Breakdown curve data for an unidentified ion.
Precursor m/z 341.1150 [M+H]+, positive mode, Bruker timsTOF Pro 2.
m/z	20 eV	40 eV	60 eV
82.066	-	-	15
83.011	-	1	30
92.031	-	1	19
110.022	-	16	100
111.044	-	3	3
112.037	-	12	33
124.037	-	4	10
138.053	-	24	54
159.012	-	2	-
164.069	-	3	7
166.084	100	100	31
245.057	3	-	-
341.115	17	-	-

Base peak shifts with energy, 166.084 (C7H11F3N+) first, then 110.022 (C3H3F3N+) at the top of the ramp.
fragments: 166.084 C7H11F3N+; 138.053 C5H7F3N+; 112.037 C3H5F3N+; 110.022 C3H3F3N+; 92.031 C3H4F2N+; 83.011 C2H2F3+; 82.066 C5H8N+
formula: C13H19F3N2O3S
smiles: Cc1cc(S(=O)(=O)NC2CCN(CC(F)(F)F)CC2)c(C)o1
